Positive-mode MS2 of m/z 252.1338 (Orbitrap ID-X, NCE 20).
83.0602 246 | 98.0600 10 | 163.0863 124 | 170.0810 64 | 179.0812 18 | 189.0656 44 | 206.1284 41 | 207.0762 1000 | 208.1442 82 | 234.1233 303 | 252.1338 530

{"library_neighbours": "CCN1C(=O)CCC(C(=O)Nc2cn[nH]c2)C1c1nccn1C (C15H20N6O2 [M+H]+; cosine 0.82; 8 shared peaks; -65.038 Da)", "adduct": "[M+H]+", "candidate_formulas": "C10H19F2N3S (-1.0 ppm), C7H18ClN7O (+1.5 ppm), C12H17N3O3 (-1.9 ppm)", "formula": "C12H17N3O3", "fragments": "234.1233 C12H16N3O2+, 208.1442 C11H18N3O+, 207.0762 C10H11N2O3+, 163.0863 C9H11N2O+, 83.0602 C4H7N2+", "smiles": "CCN1C(=O)CCC(C(=O)O)C1c1nccn1C"}
